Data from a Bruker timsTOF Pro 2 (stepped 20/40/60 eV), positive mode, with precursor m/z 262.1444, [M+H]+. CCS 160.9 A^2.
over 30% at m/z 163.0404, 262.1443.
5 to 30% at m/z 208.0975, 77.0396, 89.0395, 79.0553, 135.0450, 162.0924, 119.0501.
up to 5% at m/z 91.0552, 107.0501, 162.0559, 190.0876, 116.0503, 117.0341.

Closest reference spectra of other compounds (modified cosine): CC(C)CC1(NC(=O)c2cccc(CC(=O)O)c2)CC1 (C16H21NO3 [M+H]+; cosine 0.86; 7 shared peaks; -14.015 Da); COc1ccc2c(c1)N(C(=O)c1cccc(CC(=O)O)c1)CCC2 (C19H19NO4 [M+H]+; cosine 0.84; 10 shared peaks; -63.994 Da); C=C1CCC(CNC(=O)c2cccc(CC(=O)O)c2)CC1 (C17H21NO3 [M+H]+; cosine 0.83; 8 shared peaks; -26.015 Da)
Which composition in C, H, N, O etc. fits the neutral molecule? C15H19NO3
Exercise: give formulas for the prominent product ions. 208.0975 C11H14NO3+; 163.0404 C9H7O3+; 162.0924 C10H12NO+; 135.0450 C8H7O2+; 119.0501 C8H7O+; 89.0395 C7H5+; 79.0553 C6H7+; 77.0396 C6H5+
Anything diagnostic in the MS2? 91.0552 = benzyl/tropylium; 77.0396 = phenyl
Predicted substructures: carboxylic acid, amide, benzene ring
Top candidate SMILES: CCN(CC1CC1)C(=O)c1cccc(CC(=O)O)c1
